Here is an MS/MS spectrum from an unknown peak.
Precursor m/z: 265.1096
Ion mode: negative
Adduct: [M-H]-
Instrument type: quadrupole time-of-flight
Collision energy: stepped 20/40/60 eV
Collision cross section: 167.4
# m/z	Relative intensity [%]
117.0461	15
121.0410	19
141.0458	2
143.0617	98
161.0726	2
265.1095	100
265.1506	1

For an [M-H]- ion, the uncharged species has mass 265.1096 + 1.0073 = 266.1169 Da.
Q: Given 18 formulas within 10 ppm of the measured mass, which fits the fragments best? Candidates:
C15H14N4O +0.4 ppm, 100%
C12H15FN4O2 -3.9 ppm, 100%
C13H19N2O2P -5.8 ppm, 100%
C14H19ClN2O -6.4 ppm, 99%
Coverage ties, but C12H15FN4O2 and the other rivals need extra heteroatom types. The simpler C15H14N4O is right (+0.4 ppm; RDBE 11).
Working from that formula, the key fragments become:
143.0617 C9H7N2-, loss of C6H6N2O
121.0410 C6H5N2O-, loss of C9H8N2
117.0461 C7H5N2-, loss of C8H8N2O
Compound: CC(NC(=O)c1ccccn1)c1nc2ccccc2[nH]1; Formula: C15H14N4O
